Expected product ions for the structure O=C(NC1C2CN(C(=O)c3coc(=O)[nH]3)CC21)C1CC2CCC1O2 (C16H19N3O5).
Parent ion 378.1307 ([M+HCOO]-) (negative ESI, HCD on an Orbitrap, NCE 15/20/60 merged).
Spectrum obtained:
332.125	1.00 [C16H18N3O5-]
192.102	0.11 [C11H14NO2-]
84.009	0.09 [C3H2NO2-]
41.998	0.09 [CNO-]
127.014	0.05 [C4H3N2O3-]
140.071	0.04 [C7H10NO2-]
83.025	0.03 [C3H3N2O-]
44.998	0.03
68.050	0.02 [C4H6N-]
